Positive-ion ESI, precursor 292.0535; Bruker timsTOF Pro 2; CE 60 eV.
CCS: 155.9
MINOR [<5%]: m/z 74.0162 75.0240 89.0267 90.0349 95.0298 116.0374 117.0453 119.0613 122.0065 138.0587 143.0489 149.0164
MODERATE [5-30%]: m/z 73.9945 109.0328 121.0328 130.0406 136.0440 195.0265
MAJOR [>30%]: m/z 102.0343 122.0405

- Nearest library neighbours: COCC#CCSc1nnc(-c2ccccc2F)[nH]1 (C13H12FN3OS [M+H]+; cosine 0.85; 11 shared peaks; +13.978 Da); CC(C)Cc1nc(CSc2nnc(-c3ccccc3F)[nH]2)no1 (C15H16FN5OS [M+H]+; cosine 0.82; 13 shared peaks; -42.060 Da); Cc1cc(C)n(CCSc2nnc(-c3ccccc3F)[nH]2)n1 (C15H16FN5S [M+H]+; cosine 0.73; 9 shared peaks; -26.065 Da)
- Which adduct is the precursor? [M+H]+
- Candidate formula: C11H9F4N3S
- Major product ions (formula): 195.0265 C8H6FN3S+, 95.0298 C6H4F+, 75.0240 C6H3+
- Which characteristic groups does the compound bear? thioether; benzene ring; trifluoromethyl; aryl fluoride
- Canonical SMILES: CC(Sc1nnc(-c2ccccc2F)[nH]1)C(F)(F)F
